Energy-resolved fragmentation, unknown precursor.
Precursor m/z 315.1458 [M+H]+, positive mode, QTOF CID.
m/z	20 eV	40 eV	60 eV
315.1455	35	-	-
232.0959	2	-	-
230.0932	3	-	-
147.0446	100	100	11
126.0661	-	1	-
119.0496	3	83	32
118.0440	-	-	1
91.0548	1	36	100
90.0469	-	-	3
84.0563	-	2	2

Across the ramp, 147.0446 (C9H7O2+) is the base peak at the low end and 91.0548 (C7H7+) at the high end.
{"fragments": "147.0446 C9H7O2+; 119.0496 C8H7O+; 91.0548 C7H7+", "formula": "C16H18N4O3", "smiles": "Cn1ncnc1C1COCCN1C(=O)c1ccc2c(c1)COC2"}
